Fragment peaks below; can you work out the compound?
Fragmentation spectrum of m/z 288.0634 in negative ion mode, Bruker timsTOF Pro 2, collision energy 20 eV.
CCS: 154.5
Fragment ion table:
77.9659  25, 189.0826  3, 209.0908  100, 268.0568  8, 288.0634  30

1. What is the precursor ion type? [M-H]-
2. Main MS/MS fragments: 268.0568 C8H12F2N3O3S-; 209.0908 C8H12F3N2O-; 77.9659 NO2S-
3. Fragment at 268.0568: C8H12F2N3O3S-
4. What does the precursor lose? FH (hydrogen fluoride) to 268.0568
5. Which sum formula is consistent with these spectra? C8H14F3N3O3S
6. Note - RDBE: 2
7. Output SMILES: S(N)(=O)(=O)N1CCC(C(=O)NCC(F)(F)F)CC1
